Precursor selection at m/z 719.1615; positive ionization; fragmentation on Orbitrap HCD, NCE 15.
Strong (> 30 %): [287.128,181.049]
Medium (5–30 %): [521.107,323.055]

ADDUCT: [M+H]+
FORMULA: C36H30O16
SMILES: O=C(C=Cc1ccc(O)c2c1C(C(=O)OC(Cc1ccc(O)c(O)c1)C(=O)O)C(c1ccc(O)c(O)c1)O2)OC(Cc1ccc(O)c(O)c1)C(=O)O
NAME: Salvianolic acid B
